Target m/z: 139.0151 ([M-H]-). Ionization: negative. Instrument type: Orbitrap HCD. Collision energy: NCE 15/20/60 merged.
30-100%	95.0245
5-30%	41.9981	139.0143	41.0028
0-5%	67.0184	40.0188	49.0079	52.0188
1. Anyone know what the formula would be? C5H4N2O3
2. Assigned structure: c1cc(=O)[nH]nc1C(=O)O
